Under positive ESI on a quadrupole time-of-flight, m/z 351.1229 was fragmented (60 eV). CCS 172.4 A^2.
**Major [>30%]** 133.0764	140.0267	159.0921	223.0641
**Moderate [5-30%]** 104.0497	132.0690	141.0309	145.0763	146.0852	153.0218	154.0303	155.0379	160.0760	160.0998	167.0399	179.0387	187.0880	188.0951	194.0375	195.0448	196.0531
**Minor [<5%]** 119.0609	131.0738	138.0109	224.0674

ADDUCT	[M+H]+
NEUTRAL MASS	350.1146
PRECURSOR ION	C16H20ClN4O3+
FORMULA	C16H19ClN4O3
GROUPS	lactam; methoxy; aniline nitrogen; benzene ring; aryl chloride
SMILES	COC(C)c1noc(CNc2cc(N3CCCC3=O)ccc2Cl)n1
